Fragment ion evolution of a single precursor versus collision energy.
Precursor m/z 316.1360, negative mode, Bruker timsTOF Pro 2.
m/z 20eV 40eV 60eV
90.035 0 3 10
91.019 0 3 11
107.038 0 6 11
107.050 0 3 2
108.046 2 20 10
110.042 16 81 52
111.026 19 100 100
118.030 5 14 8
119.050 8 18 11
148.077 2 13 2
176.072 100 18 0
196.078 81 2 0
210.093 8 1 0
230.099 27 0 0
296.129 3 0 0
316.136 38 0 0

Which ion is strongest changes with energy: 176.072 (C10H10NO2-) at the low end, 111.026 (C6H4FO-) at the high end.
Question: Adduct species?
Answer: [M-H]-
Question: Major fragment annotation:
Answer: 196.078 C10H11FNO2-, 176.072 C10H10NO2-, 148.077 C9H10NO-, 119.050 C8H7O-, 111.026 C6H4FO-, 108.046 C6H6NO-, 91.019 C6H3O-
Question: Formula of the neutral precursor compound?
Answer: C18H20FNO3
Question: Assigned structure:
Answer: c1(OC(CC)C(=O)NCCc2ccccc2O)ccccc1F
Question: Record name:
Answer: 2-(2-fluorophenoxy)-N-[2-(2-hydroxyphenyl)ethyl]butanamide
